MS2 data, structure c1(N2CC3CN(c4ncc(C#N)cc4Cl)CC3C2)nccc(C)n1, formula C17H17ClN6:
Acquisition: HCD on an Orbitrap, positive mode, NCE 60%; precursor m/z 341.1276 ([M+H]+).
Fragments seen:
    67.0538 (18) = C5H7+
    79.0538 (14) = C6H7+
    94.0648 (6) = C6H8N+
    95.0599 (18) = C5H7N2+
    109.0756 (7) = C6H9N2+
    110.0708 (19) = C5H8N3+
    111.0548 (9)
    122.0708 (78) = C6H8N3+
    136.0865 (100) = C7H10N3+
    154.0162 (9) = C6H5ClN3+
    160.0865 (6) = C9H10N3+
    166.0163 (71) = C7H5ClN3+
    174.1023 (8) = C10H12N3+
    180.0321 (25) = C8H7ClN3+
    188.1178 (21) = C11H14N3+
    218.0478 (6) = C11H9ClN3+
